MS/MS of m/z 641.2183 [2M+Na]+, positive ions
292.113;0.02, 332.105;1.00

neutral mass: 309.1147
formula: C14H19N3O3S
precursor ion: C28H38N6NaO6S2+
instrument: Bruker timsTOF Pro 2
collision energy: 60 eV
ccs: 241.0
